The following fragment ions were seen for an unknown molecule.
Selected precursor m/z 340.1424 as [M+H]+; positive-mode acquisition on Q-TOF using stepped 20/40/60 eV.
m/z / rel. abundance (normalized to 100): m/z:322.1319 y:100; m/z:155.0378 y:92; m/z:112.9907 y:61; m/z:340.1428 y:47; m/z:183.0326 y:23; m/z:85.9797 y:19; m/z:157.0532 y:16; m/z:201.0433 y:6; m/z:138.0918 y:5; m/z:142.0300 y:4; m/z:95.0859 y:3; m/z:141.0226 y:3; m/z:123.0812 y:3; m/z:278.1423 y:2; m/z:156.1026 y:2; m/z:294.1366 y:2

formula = C16H22ClN3O3
name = 3-{1-[5-chloro-2-(propan-2-yl)pyrimidine-4-carbonyl]piperidin-2-yl}propanoic acid
smiles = C1CCC(CCC(=O)O)N(C(=O)c2nc(C(C)C)ncc2Cl)C1
